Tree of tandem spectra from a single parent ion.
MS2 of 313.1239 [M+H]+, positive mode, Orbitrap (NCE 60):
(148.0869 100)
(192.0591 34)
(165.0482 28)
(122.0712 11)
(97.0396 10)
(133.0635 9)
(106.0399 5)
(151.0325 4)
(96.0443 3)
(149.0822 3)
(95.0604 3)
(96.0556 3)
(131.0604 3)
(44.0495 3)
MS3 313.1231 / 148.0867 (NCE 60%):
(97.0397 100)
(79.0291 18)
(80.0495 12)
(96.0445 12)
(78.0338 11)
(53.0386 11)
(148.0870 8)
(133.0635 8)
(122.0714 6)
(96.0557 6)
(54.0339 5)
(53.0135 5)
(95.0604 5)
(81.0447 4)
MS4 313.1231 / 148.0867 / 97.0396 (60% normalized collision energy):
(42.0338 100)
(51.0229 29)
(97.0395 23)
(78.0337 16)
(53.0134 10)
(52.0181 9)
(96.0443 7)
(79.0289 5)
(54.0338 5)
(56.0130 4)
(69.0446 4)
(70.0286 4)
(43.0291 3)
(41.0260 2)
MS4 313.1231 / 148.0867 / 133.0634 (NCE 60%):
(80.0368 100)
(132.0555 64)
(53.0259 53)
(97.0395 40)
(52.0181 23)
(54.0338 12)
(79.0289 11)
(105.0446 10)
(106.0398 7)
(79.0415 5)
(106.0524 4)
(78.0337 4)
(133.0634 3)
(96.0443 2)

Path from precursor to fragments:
C15H17N6S+, minus C7H7N3S gives C8H10N3+, minus CH3 gives C7H7N3+
FORMULA: C15H16N6S
SMILES: Cc1csc2c(N3CCN(c4ncccn4)CC3)ncnc12
